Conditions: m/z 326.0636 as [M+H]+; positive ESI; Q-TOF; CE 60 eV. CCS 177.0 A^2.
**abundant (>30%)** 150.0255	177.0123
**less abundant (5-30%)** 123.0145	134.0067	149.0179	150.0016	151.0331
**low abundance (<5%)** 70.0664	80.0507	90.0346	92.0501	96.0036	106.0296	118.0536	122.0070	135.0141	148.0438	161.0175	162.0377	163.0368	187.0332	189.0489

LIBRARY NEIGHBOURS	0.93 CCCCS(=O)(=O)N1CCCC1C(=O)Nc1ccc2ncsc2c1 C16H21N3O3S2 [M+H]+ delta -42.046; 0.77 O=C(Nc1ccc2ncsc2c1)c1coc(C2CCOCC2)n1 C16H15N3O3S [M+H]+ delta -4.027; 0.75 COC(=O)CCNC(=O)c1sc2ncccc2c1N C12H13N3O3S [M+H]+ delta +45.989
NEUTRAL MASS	325.0555
CANDIDATE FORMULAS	C13H15N3O3S2 (+2.6 ppm), C16H6F3N5 (-3.7 ppm), C7H18Cl2FN5O2S (+6.4 ppm); 83 CHNOPSFCl formulas within 10 ppm
FORMULA	C13H15N3O3S2
SMILES	CS(=O)(=O)N1CCCC1C(=O)Nc1ccc2ncsc2c1
